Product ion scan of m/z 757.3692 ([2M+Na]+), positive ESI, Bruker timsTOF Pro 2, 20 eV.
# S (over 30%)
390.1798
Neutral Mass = 367.1896
Formula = C21H25N3O3
Precursor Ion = C42H50N6NaO6+
